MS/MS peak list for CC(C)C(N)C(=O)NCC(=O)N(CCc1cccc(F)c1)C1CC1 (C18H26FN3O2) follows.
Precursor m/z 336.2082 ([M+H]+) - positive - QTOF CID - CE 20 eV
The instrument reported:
336.2082=10% [C18H27FN3O2+] 291.1876=2% [C17H24FN2O+] 237.1404=100% [C13H18FN2O+] 180.1189=59% [C11H15FN+] 157.0977=11% [C7H13N2O2+] 129.1025=3% [C6H13N2O+] 72.0813=5% [C4H10N+]
